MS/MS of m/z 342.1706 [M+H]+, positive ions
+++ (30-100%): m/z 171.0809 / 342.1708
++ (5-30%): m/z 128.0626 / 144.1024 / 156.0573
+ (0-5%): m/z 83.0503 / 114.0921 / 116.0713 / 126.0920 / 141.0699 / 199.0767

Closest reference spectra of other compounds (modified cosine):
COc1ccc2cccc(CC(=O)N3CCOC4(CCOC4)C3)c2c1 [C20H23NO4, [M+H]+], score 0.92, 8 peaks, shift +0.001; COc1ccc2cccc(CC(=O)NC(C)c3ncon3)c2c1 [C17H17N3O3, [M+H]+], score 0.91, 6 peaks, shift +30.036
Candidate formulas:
C13H23N7O2S (-0.2 ppm), C17H24FNO5 (-1.5 ppm), C20H23NO4 (+1.8 ppm), C10H21F2N7O4 (+3.0 ppm), C18H22F3NO2 (+9.0 ppm); 39 CHNOPSFCl formulas within 10 ppm
What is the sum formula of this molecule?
C20H23NO4
Which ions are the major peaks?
171.0809 C12H11O+, 144.1024 C7H14NO2+, 128.0626 C10H8+
Anyone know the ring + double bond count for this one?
10
What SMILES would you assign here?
C1COCC12COCCN2C(=O)Cc1cccc2ccc(OC)cc12
MS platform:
Bruker timsTOF Pro 2
Collision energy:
stepped 20/40/60 eV
Collision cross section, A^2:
175.8
